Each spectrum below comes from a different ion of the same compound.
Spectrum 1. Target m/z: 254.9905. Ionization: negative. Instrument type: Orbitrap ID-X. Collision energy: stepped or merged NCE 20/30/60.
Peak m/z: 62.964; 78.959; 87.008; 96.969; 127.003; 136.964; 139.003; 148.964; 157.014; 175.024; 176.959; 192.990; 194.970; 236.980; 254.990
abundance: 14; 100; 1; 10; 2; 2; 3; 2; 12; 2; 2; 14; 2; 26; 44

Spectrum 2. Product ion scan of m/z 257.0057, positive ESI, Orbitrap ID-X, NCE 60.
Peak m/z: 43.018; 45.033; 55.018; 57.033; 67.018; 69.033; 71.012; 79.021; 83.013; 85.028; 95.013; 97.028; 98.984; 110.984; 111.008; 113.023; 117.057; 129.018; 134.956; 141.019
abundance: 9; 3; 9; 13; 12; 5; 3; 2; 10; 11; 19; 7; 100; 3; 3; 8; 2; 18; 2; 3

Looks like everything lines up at 255.9978 from 254.9905 as [M-H]-, 255.9984 from 257.0057 as [M+H]+ neutral.
{"formula": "C6H9O9P", "fragments": "from the [M+H]+ precursor, 129.018 C5H5O4+, 98.984 H4O4P+, 95.013 C5H3O2+, 67.018 C4H3O+, 57.033 C3H5O+", "class": "Furanones", "name": "L-Ascorbic acid 2-phosphate", "smiles": "C1(=O)OC(C(O)CO)C(O)=C1OP(=O)(O)O"}
